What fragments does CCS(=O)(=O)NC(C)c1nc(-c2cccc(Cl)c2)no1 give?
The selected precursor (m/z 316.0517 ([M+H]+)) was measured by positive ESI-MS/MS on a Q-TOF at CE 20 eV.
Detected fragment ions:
Less abundant (5-30%): 223.051 181.017 316.052
Abundant (>30%): 136.044 153.022
CCS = 168.3
